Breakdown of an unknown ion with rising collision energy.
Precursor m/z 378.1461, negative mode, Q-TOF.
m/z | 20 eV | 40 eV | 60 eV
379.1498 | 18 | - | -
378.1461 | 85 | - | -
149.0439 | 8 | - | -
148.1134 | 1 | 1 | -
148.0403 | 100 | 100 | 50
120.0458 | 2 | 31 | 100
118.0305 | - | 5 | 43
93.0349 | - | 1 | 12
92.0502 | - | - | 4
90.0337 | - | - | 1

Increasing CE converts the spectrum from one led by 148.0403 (C8H6NO2-) to one led by 120.0458 (C7H6NO-).
Which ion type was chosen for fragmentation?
[M-H]-
Based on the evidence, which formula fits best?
C21H21N3O4
Output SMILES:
O=C(CCN1C(=O)COc2ccccc21)Nc1cccc(N2CCCC2=O)c1
